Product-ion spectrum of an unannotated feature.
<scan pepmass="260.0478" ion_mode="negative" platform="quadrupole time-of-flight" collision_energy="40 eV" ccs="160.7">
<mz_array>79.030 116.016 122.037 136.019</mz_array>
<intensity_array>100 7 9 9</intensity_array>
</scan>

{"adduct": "[M-H]-", "formula": "C12H8FN3O3", "smiles": "O=C(Nc1ccc(F)c(C(=O)O)c1)c1cncnc1"}
